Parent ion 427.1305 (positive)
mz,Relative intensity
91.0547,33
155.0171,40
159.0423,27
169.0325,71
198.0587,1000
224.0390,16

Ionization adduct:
[M+H]+
Provide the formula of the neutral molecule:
C20H21F3N2O3S
Assign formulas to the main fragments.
198.0587 C9H12NO2S+, 91.0547 C7H7+
m/z 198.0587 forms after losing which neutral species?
C11H10F3NO
Deduced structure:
CC(Cc1ccccc1C(F)(F)F)NC(=O)N1CCS(=O)(=O)c2ccccc2C1
Which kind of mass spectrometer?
Bruker timsTOF Pro 2
CE:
40 eV
Collision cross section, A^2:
183.9
